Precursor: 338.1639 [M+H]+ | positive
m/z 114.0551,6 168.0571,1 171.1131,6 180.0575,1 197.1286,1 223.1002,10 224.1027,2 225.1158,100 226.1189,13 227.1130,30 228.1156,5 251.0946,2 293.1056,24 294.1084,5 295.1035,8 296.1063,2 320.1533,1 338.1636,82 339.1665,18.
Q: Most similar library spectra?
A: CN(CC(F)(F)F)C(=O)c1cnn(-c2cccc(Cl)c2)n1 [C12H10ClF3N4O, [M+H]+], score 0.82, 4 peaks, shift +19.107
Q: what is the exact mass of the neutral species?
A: 337.1557
Q: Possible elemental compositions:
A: C17H24ClN3O2 (+2.7 ppm), C10H18F3N9O (-6.0 ppm), C15H28FNO2S2 (+6.2 ppm), C20H20FN3O (-7.2 ppm), C9H21FN9O2P (+7.8 ppm); 38 CHNOPSFCl formulas within 10 ppm
Q: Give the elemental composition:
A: C17H24ClN3O2
Q: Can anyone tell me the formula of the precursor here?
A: C17H25ClN3O2+
Q: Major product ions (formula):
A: 293.1056 C15H18ClN2O2+; 225.1158 C12H18ClN2+; 223.1002 C12H16ClN2+
Q: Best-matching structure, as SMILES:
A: CCNC(=O)CC(=O)N1CCCN(c2cccc(Cl)c2C)CC1
Q: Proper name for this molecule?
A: 3-[4-(3-chloro-2-methylphenyl)-1,4-diazepan-1-yl]-N-ethyl-3-oxopropanamide
Q: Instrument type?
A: Bruker timsTOF Pro 2
Q: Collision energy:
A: 20 eV
Q: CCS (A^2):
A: 176.6
